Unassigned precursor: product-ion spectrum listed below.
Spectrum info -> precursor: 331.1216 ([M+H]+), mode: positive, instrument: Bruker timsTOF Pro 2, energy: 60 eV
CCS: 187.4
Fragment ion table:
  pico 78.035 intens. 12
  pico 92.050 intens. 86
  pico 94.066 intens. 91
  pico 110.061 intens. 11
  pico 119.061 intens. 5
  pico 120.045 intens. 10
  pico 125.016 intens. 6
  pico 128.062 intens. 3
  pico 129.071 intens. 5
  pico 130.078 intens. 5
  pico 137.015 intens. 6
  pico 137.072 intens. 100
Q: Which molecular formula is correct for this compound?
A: C18H19ClN2O2
Q: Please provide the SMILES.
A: Cc1ccc(C(=O)NC2(c3ccc(Cl)cc3)CCOCC2)cn1
